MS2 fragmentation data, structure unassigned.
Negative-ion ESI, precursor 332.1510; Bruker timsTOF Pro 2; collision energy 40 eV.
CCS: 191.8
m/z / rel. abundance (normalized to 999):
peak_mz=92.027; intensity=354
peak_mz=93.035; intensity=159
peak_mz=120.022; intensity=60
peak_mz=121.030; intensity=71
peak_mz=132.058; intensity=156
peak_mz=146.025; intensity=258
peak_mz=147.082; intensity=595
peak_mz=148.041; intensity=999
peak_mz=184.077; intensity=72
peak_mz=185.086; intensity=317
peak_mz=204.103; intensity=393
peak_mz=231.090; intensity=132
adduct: [M-H]-
neutral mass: 333.1576
precursor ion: C18H22NO5-
fragments: 204.103 C12H14NO2-, 185.086 C12H11NO-, 148.041 C8H6NO2-, 147.082 C10H11O-, 92.027 C6H4O-
formula: C18H23NO5
rdbe: 8
groups: carboxylic acid; amide; benzene ring
smiles: C1CC(N(CC(=O)O)C(=O)c2ccc(OCC3CC3)cc2)CCO1
name: 2-{1-[4-(cyclopropylmethoxy)phenyl]-N-(oxan-4-yl)formamido}acetic acid
